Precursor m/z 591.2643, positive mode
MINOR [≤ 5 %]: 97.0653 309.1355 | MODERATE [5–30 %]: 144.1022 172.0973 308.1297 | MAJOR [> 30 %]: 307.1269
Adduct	[2M+Na]+
Formula	C13H20N2O5
Precursor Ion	C26H40N4NaO10+
Smiles	C(OC)c1cc(C(=O)N2CC(OC)CC2COC)no1
Instrument	Bruker timsTOF Pro 2
Collision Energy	40 eV
Ccs	242.8
